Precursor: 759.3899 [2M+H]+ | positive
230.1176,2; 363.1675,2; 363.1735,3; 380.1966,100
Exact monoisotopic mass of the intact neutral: 379.1896. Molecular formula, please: C22H25N3O3. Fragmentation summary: 380.1966 C22H26N3O3+. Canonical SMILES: Cc1ccc(C(N)=O)cc1NC(=O)C1CCCN(C(=O)Cc2ccccc2)C1. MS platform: Bruker timsTOF Pro 2. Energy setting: 20 eV. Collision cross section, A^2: 267.5.
